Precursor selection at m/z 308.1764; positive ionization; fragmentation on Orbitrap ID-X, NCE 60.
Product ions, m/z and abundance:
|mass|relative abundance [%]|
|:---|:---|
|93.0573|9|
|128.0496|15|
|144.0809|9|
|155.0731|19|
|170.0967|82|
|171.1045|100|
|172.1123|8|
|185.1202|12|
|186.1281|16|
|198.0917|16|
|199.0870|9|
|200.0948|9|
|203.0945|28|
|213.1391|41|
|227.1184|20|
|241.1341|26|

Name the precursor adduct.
[M+H]+
How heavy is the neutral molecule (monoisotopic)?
307.1685
Annotated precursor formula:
C19H22N3O+
Note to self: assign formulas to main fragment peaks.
241.1341 C15H17N2O+, 227.1184 C14H15N2O+, 213.1391 C14H17N2+, 198.0917 C13H12NO+, 171.1045 C12H13N+, 170.0967 C12H12N+, 155.0731 C11H9N+, 128.0496 C9H6N+
Note: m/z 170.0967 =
C12H12N+
Which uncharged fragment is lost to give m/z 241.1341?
C4H5N
Q: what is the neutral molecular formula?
C19H21N3O
IHD?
11
What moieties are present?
amide; benzene ring; pyridine
Annotation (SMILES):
CC(C)c1cc(C(=O)NCCn2cccc2)c2ccccc2n1
